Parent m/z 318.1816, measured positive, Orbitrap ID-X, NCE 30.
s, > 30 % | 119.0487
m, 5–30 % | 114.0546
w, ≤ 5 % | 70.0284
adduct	[M+H]+
candidate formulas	C9H25ClFN7O2 (+0.3 ppm), C17H23N3O3 (+1.2 ppm), C11H24N7O2P (+4.5 ppm); 13 CHNOPSFCl formulas within 5 ppm
formula	C17H23N3O3
precursor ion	C17H24N3O3+
fragments	119.0487 C8H7O+; 114.0546 C5H8NO2+
groups	amide, urea, benzene ring, piperazine, morpholine
smiles	Cc1ccc(C(=O)N2CCN(C(=O)N3CCOCC3)CC2)cc1
name	(4-(4-methylbenzoyl)piperazin-1-yl)(morpholino)methanone
